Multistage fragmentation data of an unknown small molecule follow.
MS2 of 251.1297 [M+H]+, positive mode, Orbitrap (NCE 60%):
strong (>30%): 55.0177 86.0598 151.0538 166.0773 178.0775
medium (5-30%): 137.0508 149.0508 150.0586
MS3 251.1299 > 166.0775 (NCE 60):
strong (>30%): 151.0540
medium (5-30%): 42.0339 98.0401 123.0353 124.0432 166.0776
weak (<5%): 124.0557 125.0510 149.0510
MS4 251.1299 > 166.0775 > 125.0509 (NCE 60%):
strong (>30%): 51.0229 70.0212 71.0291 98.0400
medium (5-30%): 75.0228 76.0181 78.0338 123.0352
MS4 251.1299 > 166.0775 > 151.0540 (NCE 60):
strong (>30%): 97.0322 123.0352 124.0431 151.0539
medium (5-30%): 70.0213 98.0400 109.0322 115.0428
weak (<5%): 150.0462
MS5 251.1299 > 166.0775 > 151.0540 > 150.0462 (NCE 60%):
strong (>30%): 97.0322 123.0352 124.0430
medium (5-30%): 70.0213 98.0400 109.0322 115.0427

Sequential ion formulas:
C12H16FN4O+ -(C4H7NO)-> C8H9FN3+ -(C2H3N)-> C6H6FN2+
C12H16FN4O+ -(C4H7NO)-> C8H9FN3+ -(CH3)-> C7H6FN3+ -(H)-> C7H5FN3+
1. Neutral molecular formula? C12H15FN4O
2. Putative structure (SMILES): CNC(=O)CCNc1nc2ccc(F)cc2n1C
3. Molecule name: 3-[(6-fluoro-1-methyl-1H-1,3-benzodiazol-2-yl)amino]-N-methylpropanamide
